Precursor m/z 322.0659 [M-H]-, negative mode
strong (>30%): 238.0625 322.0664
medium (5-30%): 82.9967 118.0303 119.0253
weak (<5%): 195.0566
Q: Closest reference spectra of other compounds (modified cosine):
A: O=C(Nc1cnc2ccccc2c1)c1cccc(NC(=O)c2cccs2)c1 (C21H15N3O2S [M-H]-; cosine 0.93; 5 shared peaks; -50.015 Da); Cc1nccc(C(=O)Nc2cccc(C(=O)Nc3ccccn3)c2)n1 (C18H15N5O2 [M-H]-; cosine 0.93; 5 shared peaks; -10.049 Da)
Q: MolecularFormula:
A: C17H13N3O2S
Q: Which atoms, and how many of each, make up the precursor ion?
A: C17H12N3O2S-
Q: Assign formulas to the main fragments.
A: 238.0625 C13H8N3O2-; 119.0253 C6H3N2O-; 82.9967 C4H3S-
Q: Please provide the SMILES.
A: O=C(Nc1cccnc1)c1cccc(NC(=O)c2cccs2)c1
Q: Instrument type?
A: Bruker timsTOF Pro 2
Q: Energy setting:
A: stepped 20/40/60 eV
Q: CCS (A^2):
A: 178.5
